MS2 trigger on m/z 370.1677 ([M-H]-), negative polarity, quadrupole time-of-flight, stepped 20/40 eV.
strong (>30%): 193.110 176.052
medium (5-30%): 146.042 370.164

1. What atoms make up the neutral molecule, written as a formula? C19H22FN5O2
2. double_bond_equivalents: 11
3. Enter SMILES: C1CN(C(=O)NC2CC2c2ccc(F)cc2)CCN1c1nccc(OC)n1
4. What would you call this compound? N-[(1R,2S)-2-(4-fluorophenyl)cyclopropyl]-4-(4-methoxypyrimidin-2-yl)piperazine-1-carboxamide
